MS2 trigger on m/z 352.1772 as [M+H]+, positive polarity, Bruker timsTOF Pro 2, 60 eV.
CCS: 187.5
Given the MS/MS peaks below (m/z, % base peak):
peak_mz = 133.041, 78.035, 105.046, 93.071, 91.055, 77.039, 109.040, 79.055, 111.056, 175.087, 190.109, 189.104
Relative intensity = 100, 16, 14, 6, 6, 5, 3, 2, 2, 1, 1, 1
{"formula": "C19H21N5O2", "smiles": "Cn1c(C#N)ccc1C(=O)N1CC2CCCC2(c2nnc(C3CC3)o2)C1"}
